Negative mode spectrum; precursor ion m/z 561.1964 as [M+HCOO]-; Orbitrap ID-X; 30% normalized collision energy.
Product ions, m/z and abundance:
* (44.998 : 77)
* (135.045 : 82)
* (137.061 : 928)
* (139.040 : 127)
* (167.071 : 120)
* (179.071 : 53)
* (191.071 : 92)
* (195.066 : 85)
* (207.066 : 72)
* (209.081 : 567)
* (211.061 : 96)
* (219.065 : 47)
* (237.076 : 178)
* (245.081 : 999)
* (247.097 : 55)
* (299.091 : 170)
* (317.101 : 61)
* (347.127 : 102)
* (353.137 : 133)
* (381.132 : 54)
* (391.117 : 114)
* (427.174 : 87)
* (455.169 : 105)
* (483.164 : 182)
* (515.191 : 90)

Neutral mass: 516.1995
Candidate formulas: C16H34ClN8O7P (+1.0 ppm), C14H36ClF2N8O4PS (+1.5 ppm), C27H32O10 (-2.6 ppm), C17H29N10O7P (+4.6 ppm); 196 CHNOPSFCl formulas within 5 ppm
Provide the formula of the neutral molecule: C27H32O10
Top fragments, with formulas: 245.081 C14H13O4-, 209.081 C11H13O4-, 137.061 C8H9O2-
Proposed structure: COC(=O)C(O)C1C2(C)CC3(O)C(C(=O)C2O)C24OC25CC(=O)OC(c2ccoc2)C5(C)CCC4C13C
Source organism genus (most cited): Khaya
